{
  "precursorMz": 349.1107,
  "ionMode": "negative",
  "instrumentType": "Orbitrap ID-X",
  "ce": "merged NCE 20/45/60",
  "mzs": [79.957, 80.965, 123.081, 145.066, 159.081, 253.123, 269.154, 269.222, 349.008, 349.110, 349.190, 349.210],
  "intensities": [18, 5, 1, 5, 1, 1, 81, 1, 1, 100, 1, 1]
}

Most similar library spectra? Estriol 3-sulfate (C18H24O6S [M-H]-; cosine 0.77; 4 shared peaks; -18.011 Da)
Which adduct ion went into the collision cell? [M-H]-
What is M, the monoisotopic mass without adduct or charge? 350.1188
What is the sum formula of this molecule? C18H22O5S
Which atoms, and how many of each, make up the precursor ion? C18H21O5S-
Note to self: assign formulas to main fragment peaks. 269.154 C18H21O2-, 145.066 C10H9O-, 80.965 HO3S-, 79.957 O3S-
What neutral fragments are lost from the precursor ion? O3S (sulfur trioxide) to 269.154
Q: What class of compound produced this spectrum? Sulfated steroids
Natural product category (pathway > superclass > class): Terpenoids > Steroids > Estrane steroids
Annotation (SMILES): CC12CCC3c4ccc(OS(=O)(=O)O)cc4CCC3C1CCC2=O
Identify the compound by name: Estrone sulfate
Family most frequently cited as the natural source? Hominidae
